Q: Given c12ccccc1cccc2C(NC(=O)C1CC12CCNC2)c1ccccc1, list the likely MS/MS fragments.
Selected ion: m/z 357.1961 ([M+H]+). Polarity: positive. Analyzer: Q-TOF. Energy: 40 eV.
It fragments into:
msms:
  217.1020: 100  # C17H13+
  202.0783: 23
  215.0863: 6  # C17H11+
  216.0935: 6  # C17H12+
Collision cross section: 192.6
